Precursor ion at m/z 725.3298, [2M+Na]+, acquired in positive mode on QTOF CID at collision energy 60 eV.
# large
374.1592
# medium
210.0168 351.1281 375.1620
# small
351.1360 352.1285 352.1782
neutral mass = 351.1695
formula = C19H21N5O2
fragments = 374.1592 C19H21N5NaO2+
smiles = C1CC1(C#N)c1ccc(C(=O)N2CC(OC)C(c3cn(C)nn3)C2)cc1
